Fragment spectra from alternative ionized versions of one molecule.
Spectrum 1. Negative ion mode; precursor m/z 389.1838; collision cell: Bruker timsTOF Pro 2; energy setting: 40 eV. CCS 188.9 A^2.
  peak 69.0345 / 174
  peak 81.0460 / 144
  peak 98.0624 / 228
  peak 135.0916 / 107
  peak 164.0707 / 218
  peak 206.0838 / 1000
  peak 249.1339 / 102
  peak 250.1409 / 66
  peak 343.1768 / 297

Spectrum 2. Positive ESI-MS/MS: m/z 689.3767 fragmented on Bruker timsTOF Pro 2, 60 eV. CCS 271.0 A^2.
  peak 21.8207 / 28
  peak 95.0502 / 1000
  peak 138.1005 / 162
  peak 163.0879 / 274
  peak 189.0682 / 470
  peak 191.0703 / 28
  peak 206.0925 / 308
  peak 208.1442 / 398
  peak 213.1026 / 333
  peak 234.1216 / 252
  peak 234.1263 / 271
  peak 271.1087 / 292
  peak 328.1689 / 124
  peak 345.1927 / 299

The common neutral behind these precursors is 344.1856 from 389.1838 as [M+HCOO]-; 344.1847 from 689.3767 as [2M+H]+.
formula	C18H24N4O3
fragments	from the [2M+H]+ precursor, 345.1927 C18H25N4O3+; 271.1087 C15H15N2O3+; 208.1442 C11H18N3O+; 206.0925 C10H12N3O2+; 95.0502 C6H7O+
smiles	O=C1CCC(C(=O)NCc2occc2C)C(c2ccnn2C)N1CC
